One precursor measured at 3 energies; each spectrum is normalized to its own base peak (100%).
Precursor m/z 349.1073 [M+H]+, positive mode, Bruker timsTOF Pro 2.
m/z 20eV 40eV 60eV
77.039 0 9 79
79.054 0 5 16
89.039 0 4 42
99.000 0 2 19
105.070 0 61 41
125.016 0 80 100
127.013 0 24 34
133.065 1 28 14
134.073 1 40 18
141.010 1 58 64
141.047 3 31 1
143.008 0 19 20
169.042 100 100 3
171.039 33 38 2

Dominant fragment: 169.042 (C9H10ClO+) at low energy, 125.016 (C7H6Cl+) at high energy.
Identify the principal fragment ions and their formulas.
169.042 C9H10ClO+; 141.047 C8H10Cl+; 141.010 C7H6ClO+; 133.065 C9H9O+; 125.016 C7H6Cl+; 105.070 C8H9+; 99.000 C5H4Cl+; 89.039 C7H5+
What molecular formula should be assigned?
C16H17ClN4O3
Structure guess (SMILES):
CCOc1cccc(Cl)c1Cn1cnc2c1c(=O)n(C)c(=O)n2C
Proper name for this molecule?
7-[(2-chloro-6-ethoxyphenyl)methyl]-1,3-dimethyl-2,3,6,7-tetrahydro-1H-purine-2,6-dione
